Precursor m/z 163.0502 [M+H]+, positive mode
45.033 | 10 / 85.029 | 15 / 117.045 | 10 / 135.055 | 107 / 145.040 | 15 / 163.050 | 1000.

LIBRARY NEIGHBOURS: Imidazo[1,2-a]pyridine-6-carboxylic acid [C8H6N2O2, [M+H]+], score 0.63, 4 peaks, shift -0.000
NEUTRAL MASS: 162.0429
FORMULA: C8H6N2O2
FRAGMENTS: 135.055 C7H7N2O+
SMILES: O=C(O)c1ccn2ccnc2c1
INSTRUMENT: Orbitrap ID-X
COLLISION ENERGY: NCE 20%
